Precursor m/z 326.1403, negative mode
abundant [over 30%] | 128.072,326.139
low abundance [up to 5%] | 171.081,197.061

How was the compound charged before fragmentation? [M-H]-. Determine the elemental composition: C19H21NO4. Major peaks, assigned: 128.072 C6H10NO2-. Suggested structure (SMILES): COc1ccc2cccc(CC(=O)N3CCC(C)(C(=O)O)C3)c2c1. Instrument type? Bruker timsTOF Pro 2. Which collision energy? 20 eV. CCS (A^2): 176.2.
